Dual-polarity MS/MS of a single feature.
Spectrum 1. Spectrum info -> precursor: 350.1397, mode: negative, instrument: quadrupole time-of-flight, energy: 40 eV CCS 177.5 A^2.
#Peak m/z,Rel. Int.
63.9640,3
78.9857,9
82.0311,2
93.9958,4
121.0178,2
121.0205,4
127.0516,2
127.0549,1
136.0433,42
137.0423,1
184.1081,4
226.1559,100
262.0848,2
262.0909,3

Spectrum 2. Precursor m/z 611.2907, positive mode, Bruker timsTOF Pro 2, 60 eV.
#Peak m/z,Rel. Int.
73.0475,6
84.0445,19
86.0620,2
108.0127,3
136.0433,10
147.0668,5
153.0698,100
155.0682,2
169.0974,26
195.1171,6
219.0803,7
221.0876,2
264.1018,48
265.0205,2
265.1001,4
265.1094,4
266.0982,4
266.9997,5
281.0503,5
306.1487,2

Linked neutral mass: 305.1415 from 350.1397 as [M+HCOO]-, 305.1417 from 611.2907 as [2M+H]+
Question: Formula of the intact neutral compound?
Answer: C12H23N3O4S
Question: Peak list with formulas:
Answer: from the [M+HCOO]- precursor, 226.1559 C11H20N3O2-, 136.0433 C4H10NO2S-, 121.0205 C3H7NO2S-, 93.9958 CH4NO2S-, 78.9857 CH3O2S-
Question: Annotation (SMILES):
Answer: C(CCN(C(C)C)S(C)(=O)=O)NC(=O)C1CCC(=O)N1
Question: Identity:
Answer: 5-oxo-N-{3-[N-(propan-2-yl)methanesulfonamido]propyl}pyrrolidine-2-carboxamide
